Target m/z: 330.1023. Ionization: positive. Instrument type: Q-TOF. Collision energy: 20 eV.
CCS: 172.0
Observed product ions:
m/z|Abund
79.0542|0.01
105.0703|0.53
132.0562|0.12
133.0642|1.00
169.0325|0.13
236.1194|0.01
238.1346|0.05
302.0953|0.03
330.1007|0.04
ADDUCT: [M+H]+
CANDIDATE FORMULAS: C15H15N5O2S (+1.1 ppm), C16H16N3O3P (+6.4 ppm), C10H18F6NO2P (-8.8 ppm); 63 CHNOPSFCl formulas within 10 ppm
FORMULA: C15H15N5O2S
NAME: 2,5-dimethyl-N-[2-(1H-1,2,3,4-tetrazol-1-yl)phenyl]benzene-1-sulfonamide
SMILES: Cc1ccc(C)c(S(=O)(=O)Nc2ccccc2-n2cnnn2)c1
